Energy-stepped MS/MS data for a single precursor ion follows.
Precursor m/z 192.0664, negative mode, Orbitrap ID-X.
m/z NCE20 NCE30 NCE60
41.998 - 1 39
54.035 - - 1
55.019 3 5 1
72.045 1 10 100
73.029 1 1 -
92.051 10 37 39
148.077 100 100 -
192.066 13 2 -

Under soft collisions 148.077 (C9H10NO-) leads; under hard collisions 72.045 (C3H6NO-) leads.
Q: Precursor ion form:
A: [M-H]-
Q: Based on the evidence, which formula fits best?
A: C10H11NO3
Q: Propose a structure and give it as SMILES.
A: CCC(=O)Nc1cccc(C(=O)O)c1
